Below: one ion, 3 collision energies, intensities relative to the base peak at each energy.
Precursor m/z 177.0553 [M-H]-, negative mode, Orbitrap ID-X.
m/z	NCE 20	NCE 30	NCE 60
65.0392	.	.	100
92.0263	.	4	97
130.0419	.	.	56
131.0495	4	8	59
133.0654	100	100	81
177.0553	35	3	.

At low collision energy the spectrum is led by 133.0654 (C9H9O-); at high energy, 65.0392 (C5H5-) takes over.
Formula	C10H10O3
Smiles	O=C(O)C1CC1c1cccc(O)c1
